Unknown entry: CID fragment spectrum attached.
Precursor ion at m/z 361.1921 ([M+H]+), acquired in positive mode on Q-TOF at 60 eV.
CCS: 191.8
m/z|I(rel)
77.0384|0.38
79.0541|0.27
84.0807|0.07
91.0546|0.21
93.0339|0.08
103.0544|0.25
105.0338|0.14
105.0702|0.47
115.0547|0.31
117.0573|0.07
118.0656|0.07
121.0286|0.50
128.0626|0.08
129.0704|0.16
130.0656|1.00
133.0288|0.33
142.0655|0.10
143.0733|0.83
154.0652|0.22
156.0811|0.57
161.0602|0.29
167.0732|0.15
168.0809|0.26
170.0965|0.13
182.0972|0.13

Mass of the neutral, [M+H]+ basis: 361.1921 - 1.0073 = 360.1848 Da
Mass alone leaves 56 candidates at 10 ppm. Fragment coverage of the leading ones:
C20H25FN2O3 -0.3 ppm, 100%
C16H24N8S +1.0 ppm, 97%
C23H24N2O2 +2.9 ppm, 100%
C13H22F2N8O2 +4.0 ppm, 89%
C20H28N2O2S -6.5 ppm, 100%
Result: C23H24N2O2 (+2.9 ppm, RDBE 13). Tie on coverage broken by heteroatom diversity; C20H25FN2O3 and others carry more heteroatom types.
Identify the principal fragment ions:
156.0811 C11H10N+, loss of C12H15NO2
143.0733 C10H9N+, loss of C13H16NO2
130.0656 C9H8N+, loss of C14H17NO2; indolylmethyl (quinolinium)
121.0286 C7H5O2+, loss of C16H20N2
105.0702 C8H9+, loss of C15H16N2O2
Record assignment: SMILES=c1cccc(OCC=C)c1C(=O)N1CCC(c2c[nH]c3ccccc23)CC1; formula=C23H24N2O2
